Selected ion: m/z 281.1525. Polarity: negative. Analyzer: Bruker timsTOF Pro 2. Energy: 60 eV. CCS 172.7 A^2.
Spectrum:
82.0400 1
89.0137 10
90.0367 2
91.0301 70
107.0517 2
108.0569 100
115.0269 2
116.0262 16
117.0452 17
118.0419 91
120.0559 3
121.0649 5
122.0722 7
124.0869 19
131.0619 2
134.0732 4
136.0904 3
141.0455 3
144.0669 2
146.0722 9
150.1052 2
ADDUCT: [M-H]-
FORMULA: C15H18N6
SMILES: CC(C)c1nnc2n1CC(Nc1ccc(C#N)cn1)CC2
